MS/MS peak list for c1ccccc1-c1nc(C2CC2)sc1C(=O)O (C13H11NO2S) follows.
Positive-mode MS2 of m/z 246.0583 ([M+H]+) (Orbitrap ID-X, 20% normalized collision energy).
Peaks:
m/z (Th) = 246.0579; 228.0476; 200.0527; 133.0107
relative abundance = 1.000; 0.295; 0.022; 0.022
